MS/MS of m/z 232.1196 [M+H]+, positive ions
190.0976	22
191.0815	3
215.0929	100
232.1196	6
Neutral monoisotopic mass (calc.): 231.1120
Composition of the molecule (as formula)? C11H13N5O
Precursor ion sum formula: C11H14N5O+
Fragment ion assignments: 215.0929 C11H11N4O+
Which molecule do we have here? MPO-IN-28
What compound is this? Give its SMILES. COc1ccc2c(C)nc(N=C(N)N)nc2c1
Instrument: Orbitrap ID-X
Collision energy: NCE 30%
